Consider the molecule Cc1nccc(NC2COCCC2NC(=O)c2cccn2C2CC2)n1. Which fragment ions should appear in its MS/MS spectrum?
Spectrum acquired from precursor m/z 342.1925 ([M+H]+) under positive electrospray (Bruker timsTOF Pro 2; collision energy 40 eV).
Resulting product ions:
m/z:
77.039, 79.055, 83.050, 106.066, 110.072, 122.072, 134.060, 136.088, 162.103, 164.082, 192.114, 235.119
Relative:
38, 88, 47, 1000, 182, 141, 531, 52, 68, 137, 322, 200
assignment:
C6H5+, -, C5H7O+, C7H8N+, C5H8N3+, C6H8N3+, C8H8NO+, C7H10N3+, C9H12N3+, C8H10N3O+, C10H14N3O+, C11H15N4O2+
